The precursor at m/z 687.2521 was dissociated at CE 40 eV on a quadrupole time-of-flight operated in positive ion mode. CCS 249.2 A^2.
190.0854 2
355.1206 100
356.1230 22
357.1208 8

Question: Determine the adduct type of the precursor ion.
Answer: [2M+Na]+
Question: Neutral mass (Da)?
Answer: 332.1307
Question: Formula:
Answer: C16H20N4O2S
Question: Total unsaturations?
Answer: 9
Question: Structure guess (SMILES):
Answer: O=C(CN1CCCCCCC1=O)Nc1nc(-c2ccc[nH]2)cs1
